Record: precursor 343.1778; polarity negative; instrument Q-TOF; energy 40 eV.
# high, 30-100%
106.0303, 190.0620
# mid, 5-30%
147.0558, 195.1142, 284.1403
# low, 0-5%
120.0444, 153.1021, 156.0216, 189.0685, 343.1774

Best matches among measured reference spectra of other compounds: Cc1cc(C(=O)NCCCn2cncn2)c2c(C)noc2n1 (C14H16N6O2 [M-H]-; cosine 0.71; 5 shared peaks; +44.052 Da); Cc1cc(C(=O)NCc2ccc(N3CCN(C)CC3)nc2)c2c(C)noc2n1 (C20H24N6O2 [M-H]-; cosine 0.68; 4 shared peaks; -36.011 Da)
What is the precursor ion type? [M-H]-
Identify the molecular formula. C18H24N4O3
Annotate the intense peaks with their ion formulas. 284.1403 C16H18N3O2-; 195.1142 C10H15N2O2-; 190.0620 C9H8N3O2-; 189.0685 C10H9N2O2-; 147.0558 C8H7N2O-
Sum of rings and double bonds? 9
Give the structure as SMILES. Cc1cc(C(=O)NC(CC(N)=O)C2CCCCC2)c2c(C)noc2n1
